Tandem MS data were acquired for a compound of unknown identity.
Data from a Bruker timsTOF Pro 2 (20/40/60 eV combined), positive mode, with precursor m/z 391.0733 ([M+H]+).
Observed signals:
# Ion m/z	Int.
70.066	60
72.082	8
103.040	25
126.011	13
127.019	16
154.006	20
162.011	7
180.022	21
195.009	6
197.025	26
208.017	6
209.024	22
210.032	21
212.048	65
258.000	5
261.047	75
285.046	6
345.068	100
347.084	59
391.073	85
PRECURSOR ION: C15H20ClN2O6S+
FRAGMENTS: 347.084 C14H20ClN2O4S+; 345.068 C14H18ClN2O4S+; 261.047 C10H14ClN2O2S+; 212.048 C10H11ClNO2+; 210.032 C10H9ClNO2+; 180.022 C9H7ClNO+; 103.040 C4H7O3+; 70.066 C4H8N+
NEUTRAL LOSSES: CO2 (carbon dioxide) to 347.084, CH2O2 (formic acid (or H2O + CO)) to 345.068
FORMULA: C15H19ClN2O6S
RDBE: 7
SMILES: COC(C)(C(=O)O)C(=O)Nc1ccc(Cl)c(S(=O)(=O)N2CCCC2)c1
NAME: 2-{[4-chloro-3-(pyrrolidine-1-sulfonyl)phenyl]carbamoyl}-2-methoxy-2-methylacetic acid
